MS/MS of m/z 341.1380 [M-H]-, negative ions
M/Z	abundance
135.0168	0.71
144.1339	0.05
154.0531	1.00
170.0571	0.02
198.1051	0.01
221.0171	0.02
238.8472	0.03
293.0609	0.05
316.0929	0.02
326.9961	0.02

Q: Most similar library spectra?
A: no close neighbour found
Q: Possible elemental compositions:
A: C18H24F2O2S (-3.6 ppm), C16H18F4N4 (-4.3 ppm), C12H22F3N4O2P (+5.9 ppm), C15H25F3O3S (-6.9 ppm); 59 CHNOPSFCl formulas within 10 ppm
Q: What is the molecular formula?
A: C16H18F4N4
Q: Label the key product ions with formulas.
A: 154.0531 C10H6N2-
Q: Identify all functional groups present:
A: secondary amine; tertiary amine; benzene ring; pyrrolidine; imidazole; trifluoromethyl; aryl fluoride
Q: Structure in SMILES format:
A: Fc1ccc(C(NC2CCN(CC(F)(F)F)C2)c2ncc[nH]2)cc1
Q: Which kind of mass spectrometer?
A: Bruker timsTOF Pro 2
Q: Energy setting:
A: 60 eV
Q: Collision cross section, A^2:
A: 198.0
